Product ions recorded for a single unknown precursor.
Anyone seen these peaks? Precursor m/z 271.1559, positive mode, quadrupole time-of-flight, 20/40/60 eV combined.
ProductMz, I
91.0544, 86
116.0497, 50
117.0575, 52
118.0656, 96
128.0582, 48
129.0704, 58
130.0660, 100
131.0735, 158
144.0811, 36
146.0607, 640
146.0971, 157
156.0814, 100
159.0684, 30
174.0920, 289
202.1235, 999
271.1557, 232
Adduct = [M+H]+
Formula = C15H18N4O
Smiles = n1cncn1CCC(=O)N1CCCc2cccc(C)c21
